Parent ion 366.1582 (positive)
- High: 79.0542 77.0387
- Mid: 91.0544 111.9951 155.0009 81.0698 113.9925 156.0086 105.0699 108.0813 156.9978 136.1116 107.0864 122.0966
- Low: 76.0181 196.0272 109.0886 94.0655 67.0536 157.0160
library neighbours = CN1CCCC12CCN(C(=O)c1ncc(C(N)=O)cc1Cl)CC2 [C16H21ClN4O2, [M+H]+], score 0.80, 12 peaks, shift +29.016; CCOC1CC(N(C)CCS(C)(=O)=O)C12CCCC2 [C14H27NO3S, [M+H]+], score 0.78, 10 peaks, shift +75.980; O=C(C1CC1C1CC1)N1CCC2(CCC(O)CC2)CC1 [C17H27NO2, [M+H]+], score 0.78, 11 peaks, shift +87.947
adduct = [M+H]+
candidate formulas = C18H24ClN3O3 (+0.8 ppm), C14H22F3N5OS (+3.3 ppm), C18H24ClF4N (-6.6 ppm), C13H21F6N3O2 (-7.9 ppm), C21H20FN3O2 (-8.3 ppm); 71 CHNOPSFCl formulas within 10 ppm
formula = C18H24ClN3O3
smiles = CCOC1CC(N(C)C(=O)c2ncc(C(N)=O)cc2Cl)C12CCCC2
instrument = Bruker timsTOF Pro 2
collision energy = 60 eV
ccs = 186.2
